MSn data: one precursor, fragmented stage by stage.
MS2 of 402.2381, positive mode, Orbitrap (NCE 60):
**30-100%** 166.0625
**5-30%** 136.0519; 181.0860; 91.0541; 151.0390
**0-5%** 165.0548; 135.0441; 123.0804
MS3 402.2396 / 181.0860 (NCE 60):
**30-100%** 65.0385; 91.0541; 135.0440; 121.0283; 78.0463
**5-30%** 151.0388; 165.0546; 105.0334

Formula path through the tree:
C22H32N3O4+, minus C12H19N3O gives C10H13O3+
- Precursor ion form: [M+H]+
- Proposed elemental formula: C22H31N3O4
- What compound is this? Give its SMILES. n1(CC(=O)N2CCN(Cc3ccc(OC)c(OC)c3OC)CC2)c(C)ccc1C
